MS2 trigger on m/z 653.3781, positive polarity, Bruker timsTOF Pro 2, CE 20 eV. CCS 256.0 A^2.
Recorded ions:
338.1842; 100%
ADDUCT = [2M+Na]+
NEUTRAL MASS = 315.1947
FORMULA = C18H25N3O2
FRAGMENTS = 338.1842 C18H25N3NaO2+
RDBE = 8
